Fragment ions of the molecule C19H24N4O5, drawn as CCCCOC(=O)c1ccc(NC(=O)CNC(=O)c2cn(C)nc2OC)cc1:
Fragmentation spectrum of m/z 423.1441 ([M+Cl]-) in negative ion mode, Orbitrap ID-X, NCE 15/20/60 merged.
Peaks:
#Product m/z	RelativeIntensity	Annotation
43.0199	3
91.0421	11	C6H5N-
92.0499	4
135.0318	61
136.0396	8
138.0427	2
179.0326	12
192.1020	82
194.0562	6	C8H8N3O3-
387.1674	100	C19H23N4O5-
423.1444	6
